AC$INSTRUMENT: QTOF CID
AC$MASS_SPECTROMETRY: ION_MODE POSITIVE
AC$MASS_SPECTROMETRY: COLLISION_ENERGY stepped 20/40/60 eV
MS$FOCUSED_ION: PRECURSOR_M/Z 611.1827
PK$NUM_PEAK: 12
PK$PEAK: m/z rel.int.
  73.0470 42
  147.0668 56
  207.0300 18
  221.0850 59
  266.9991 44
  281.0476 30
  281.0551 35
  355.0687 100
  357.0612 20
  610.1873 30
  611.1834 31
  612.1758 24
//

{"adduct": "[2M+H]+", "formula": "C11H19N3O3S2", "precursor_ion": "C22H39N6O6S4+", "smiles": "CC1(C)CN(S(=O)(=O)c2cn(C)c(C)n2)CCS1=O", "name": "4-[(1,2-dimethyl-1H-imidazol-4-yl)sulfonyl]-2,2-dimethyl-1lambda4-thiomorpholin-1-one"}
